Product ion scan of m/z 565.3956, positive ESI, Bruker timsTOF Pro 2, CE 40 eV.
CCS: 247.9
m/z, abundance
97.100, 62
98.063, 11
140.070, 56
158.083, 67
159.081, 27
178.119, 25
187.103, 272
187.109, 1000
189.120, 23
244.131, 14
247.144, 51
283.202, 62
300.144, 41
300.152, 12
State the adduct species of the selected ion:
[2M+H]+
What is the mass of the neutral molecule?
282.1943
Determine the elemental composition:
C15H26N2O3
What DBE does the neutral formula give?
4
What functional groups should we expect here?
amide; lactam
SMILES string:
CC1CCCCC1OCCNC(=O)C1CCC(=O)NC1
Chemical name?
N-{2-[(2-methylcyclohexyl)oxy]ethyl}-6-oxopiperidine-3-carboxamide
